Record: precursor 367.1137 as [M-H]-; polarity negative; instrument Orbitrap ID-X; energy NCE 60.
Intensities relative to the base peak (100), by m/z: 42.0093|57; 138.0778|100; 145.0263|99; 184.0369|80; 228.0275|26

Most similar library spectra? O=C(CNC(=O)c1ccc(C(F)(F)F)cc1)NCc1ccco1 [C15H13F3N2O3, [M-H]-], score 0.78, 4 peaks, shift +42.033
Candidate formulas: C15H15F3N6O2 (+0.3 ppm), C13H24ClF3O6 (-1.0 ppm), C18H22F2N2S2 (+4.7 ppm); 57 CHNOPSFCl formulas within 5 ppm
What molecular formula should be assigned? C15H15F3N6O2
Fragment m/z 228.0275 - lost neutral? C5H9N5
Connectivity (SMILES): O=C(NCC(=O)N1CCCC1c1nn[nH]n1)c1ccc(C(F)(F)F)cc1
